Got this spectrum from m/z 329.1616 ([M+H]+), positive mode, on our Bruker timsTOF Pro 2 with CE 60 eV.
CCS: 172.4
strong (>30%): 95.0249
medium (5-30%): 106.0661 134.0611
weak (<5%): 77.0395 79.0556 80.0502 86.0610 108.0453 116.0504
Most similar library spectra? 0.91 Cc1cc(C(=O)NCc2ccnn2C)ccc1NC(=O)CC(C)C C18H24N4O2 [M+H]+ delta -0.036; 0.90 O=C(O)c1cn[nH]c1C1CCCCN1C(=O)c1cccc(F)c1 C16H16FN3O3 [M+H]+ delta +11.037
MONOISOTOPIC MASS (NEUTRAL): 328.1535
Formula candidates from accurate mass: C17H20N4O3 (+2.4 ppm), C11H21N8O2P (+5.5 ppm), C14H21F5N2O (-9.4 ppm), C15H19F3N4O (+9.8 ppm); 44 CHNOPSFCl formulas within 10 ppm
Top-ranked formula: C17H20N4O3
Fragment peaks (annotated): 134.0611 C8H8NO+, 106.0661 C7H8N+, 95.0249 C4H3N2O+
The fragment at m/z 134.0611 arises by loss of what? C9H13N3O2
Tentative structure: CNC(=O)C1CN(C(=O)c2ccnn2C(C)C)c2ccccc2O1
